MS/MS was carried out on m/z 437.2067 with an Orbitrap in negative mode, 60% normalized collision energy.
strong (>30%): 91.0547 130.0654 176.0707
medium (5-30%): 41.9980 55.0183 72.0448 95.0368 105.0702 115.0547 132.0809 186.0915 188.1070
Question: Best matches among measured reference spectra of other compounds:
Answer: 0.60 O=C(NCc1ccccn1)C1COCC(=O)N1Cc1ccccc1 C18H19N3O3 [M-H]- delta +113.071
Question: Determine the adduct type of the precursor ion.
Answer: [M-H]-
Question: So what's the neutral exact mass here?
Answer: 438.2155
Question: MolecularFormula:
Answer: C25H30N2O5
Question: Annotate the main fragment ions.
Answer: 188.1070 C12H14NO-, 176.0707 C10H10NO2-, 130.0654 C9H8N-, 91.0547 C7H7-, 72.0448 C3H6NO-
Question: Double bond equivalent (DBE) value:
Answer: 12
Question: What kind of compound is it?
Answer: Organic acids and derivatives > Carboxylic acids and derivatives > Amino acids, peptides, and analogues
Question: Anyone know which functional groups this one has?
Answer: carboxylic acid, ester, amide, secondary amine, benzene ring
Question: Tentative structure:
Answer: CCOC(=O)C(CCc1ccccc1)NC(C)C(=O)N1Cc2ccccc2CC1C(=O)O
Question: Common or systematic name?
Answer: quinapril
